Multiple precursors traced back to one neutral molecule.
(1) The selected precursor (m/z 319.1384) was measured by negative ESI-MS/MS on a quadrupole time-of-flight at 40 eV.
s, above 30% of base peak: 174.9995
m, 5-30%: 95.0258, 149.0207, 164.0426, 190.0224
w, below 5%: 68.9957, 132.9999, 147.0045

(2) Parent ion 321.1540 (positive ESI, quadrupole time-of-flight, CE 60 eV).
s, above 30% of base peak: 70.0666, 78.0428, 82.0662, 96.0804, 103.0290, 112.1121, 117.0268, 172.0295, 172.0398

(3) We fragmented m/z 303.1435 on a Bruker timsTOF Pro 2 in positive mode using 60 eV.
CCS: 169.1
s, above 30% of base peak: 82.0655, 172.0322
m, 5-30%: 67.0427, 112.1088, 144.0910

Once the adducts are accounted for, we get 320.1457 from 319.1384 as [M-H]-, 320.1467 from 321.1540 as [M+H]+, 320.1468 from 303.1435 as [M+H-H2O]+.
{"formula": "C13H19F3N4O2", "fragments": "from the [M-H]- precursor, 164.0426 C5H5F3N3-", "smiles": "Cn1cc(NC(=O)N(CC(C)(C)O)C2CC2)c(C(F)(F)F)n1"}
